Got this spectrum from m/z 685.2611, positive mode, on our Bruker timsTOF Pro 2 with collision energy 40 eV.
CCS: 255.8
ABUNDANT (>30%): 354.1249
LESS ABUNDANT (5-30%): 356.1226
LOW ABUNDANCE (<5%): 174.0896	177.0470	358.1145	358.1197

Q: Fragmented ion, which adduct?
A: [2M+Na]+
Q: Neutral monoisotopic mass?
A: 331.1354
Q: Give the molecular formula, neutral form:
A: C17H21N3O2S
Q: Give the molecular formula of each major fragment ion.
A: 354.1249 C17H21N3NaO2S+
Q: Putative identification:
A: 3-[cyclopropyl(1,3-thiazol-2-yl)methyl]-1-[2-(3-methylphenoxy)ethyl]urea
Q: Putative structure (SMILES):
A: C(=O)(NCCOc1cccc(C)c1)NC(c1nccs1)C1CC1
